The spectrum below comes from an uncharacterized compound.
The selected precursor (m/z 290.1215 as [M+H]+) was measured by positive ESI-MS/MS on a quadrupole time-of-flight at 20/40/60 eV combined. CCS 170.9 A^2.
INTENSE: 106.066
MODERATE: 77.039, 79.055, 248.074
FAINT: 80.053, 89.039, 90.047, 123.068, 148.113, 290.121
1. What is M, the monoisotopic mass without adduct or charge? 289.1136
2. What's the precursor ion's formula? C16H20NO2S+
3. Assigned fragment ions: 248.074 C13H14NO2S+; 148.113 C10H14N+; 106.066 C7H8N+; 90.047 C7H6+; 79.055 C6H7+; 77.039 C6H5+
4. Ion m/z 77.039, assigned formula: C6H5+
5. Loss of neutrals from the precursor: C3H6 (propene) to 248.074
6. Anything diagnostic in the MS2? 77.039 = phenyl
7. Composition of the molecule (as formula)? C16H19NO2S
8. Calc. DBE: 8
9. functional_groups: sulfone, aniline nitrogen, benzene ring
10. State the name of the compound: 3-[(benzenesulfonyl)methyl]-N-(propan-2-yl)aniline
11. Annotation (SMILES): CC(C)Nc1cccc(CS(=O)(=O)c2ccccc2)c1
